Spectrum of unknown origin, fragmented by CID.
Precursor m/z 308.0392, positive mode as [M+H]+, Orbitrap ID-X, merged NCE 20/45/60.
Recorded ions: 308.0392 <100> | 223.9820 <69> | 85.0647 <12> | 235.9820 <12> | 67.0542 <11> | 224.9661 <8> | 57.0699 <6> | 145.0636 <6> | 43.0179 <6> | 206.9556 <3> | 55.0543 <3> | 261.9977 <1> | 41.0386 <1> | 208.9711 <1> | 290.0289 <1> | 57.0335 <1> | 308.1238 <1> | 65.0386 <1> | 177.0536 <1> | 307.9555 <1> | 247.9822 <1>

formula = C13H14BrN3O
smiles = Brc1ccc2nc(NCC3CCCO3)ncc2c1
